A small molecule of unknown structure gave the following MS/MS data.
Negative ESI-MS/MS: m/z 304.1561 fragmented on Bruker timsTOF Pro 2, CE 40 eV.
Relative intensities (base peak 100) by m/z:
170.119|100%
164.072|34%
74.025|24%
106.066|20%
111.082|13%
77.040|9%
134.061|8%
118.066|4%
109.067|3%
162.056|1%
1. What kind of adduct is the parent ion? [M-H]-
2. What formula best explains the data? C17H23NO4
3. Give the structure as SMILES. c1ccc(CNC(=O)COC2CCCCC2C)cc1C(=O)O
